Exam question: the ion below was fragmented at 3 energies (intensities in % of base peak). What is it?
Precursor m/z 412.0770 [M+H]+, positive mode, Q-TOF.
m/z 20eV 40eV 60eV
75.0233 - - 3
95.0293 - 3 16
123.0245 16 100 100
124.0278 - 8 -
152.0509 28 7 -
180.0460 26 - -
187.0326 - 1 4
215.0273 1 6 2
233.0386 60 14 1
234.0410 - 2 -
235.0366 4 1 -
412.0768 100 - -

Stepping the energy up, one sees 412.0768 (C20H15FN3O4S+) lose its lead to 123.0245 (C7H4FO+).
FRAGMENTS: 180.0460 C9H7FNO2+; 152.0509 C8H7FNO+; 123.0245 C7H4FO+; 95.0293 C6H4F+
FORMULA: C20H14FN3O4S
SMILES: c1cccc2c1sc1nc(COC(=O)CNC(=O)c3ccccc3F)cc(=O)n12
